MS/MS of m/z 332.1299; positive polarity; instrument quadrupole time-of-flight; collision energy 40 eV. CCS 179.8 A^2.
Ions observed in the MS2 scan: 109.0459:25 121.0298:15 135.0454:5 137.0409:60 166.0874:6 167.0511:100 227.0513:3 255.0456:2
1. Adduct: [M+H]+
2. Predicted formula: C18H18FNO4
3. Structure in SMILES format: COC(=O)c1cc(F)ccc1COc1ccc(C(=O)N(C)C)cc1
4. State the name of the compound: methyl 2-{[4-(dimethylcarbamoyl)phenoxy]methyl}-5-fluorobenzoate
